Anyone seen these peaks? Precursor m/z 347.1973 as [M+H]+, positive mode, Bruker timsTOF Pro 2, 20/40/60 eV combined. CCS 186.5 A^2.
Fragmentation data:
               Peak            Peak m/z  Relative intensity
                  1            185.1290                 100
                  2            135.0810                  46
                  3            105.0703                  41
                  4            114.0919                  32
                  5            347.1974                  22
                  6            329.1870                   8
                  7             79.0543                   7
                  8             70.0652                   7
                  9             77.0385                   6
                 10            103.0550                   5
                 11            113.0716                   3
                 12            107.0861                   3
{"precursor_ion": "C19H27N2O4+", "neutral_losses": "H2O (water) to 329.1870", "formula": "C19H26N2O4", "rdbe": "8", "smiles": "COc1ccc(C)cc1CC(=O)NC1CCN(C2CCOCC2)C1=O"}
